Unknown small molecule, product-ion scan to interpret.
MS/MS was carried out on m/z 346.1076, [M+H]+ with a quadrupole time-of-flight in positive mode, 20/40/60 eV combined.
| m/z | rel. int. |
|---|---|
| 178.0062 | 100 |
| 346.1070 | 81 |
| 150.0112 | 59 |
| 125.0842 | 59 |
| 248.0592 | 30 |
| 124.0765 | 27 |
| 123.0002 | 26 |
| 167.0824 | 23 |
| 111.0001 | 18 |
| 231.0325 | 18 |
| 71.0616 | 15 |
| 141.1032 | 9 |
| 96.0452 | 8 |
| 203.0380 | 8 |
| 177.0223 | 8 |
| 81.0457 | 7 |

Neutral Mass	345.0993
Precursor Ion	C16H17ClN5O2+
Fragments	167.0824 C8H11N2O2+, 141.1032 C7H13N2O+, 124.0765 C7H10NO+, 111.0001 C6H4Cl+, 96.0452 C5H6NO+, 81.0457 C4H5N2+, 71.0616 C3H7N2+
Formula	C16H16ClN5O2
Rdbe	11
Groups	amide; benzene ring; aryl chloride
Smiles	CCCc1ncc(CNC(=O)c2cn(-c3ccccc3Cl)nn2)o1
